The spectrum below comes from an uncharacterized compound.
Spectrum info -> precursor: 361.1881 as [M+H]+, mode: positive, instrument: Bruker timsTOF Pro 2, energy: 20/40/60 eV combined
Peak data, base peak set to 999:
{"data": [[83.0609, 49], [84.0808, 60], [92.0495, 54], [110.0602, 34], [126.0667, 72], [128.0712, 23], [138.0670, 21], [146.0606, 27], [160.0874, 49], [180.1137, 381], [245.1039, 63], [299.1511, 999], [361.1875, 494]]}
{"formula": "C18H24N4O4", "smiles": "CC1NC(C(=O)N2CCC(OCCO)CC2)=NN(c2ccccc2)C1=O"}
